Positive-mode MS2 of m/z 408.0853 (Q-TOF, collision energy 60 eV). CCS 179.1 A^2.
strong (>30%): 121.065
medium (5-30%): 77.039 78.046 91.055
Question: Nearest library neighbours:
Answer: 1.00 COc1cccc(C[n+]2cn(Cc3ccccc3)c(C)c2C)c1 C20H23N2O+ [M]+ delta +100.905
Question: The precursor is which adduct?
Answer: [M+Na]+
Question: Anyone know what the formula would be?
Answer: C18H18F3NO3S
Question: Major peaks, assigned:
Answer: 121.065 C8H9O+; 78.046 C6H6+; 77.039 C6H5+
Question: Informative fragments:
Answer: 121.065 = methoxybenzyl, 77.039 = phenyl
Question: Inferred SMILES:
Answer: COc1ccc(CN(C2CC2)S(=O)(=O)c2ccccc2C(F)(F)F)cc1
